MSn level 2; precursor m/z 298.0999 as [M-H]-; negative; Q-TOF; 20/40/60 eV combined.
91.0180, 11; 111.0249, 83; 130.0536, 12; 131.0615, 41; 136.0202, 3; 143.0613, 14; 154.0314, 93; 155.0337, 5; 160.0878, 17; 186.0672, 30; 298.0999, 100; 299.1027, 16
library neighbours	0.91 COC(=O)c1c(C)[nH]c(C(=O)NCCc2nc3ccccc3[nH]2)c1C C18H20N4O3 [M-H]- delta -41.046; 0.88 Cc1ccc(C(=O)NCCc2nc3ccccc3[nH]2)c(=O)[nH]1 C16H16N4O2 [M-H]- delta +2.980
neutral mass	299.1070
formula	C16H14FN3O2
smiles	O=C(NCCc1nc2ccccc2[nH]1)c1c(O)cccc1F
